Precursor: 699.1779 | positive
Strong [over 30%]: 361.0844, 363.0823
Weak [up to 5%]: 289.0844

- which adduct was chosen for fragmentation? [2M+Na]+
- Composition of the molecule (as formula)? C15H16ClFN4O2
- Formula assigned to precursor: C30H32Cl2F2N8NaO4+
- Which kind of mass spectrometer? Bruker timsTOF Pro 2
- Collision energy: 40 eV
- CCS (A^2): 267.9
